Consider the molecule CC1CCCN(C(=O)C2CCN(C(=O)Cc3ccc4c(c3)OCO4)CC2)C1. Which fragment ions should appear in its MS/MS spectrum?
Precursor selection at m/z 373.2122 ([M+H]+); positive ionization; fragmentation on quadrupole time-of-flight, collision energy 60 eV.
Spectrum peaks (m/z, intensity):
mass,rel. int.,assignment
77.0398,106,C6H5+
79.0553,39,C6H7+
84.0818,148,C5H10N+
94.0659,52,C6H8N+
100.1128,291,C6H14N+
105.0348,62,C7H5O+
112.0765,227,C6H10NO+
135.0449,999,C8H7O2+
